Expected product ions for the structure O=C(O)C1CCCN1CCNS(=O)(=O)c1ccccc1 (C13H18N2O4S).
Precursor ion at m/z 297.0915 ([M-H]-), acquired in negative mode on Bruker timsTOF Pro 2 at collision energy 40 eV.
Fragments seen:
strong (>30%): 156.0123 92.0510
medium (5-30%): 141.0016 225.0699 114.0565
Collision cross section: 164.7
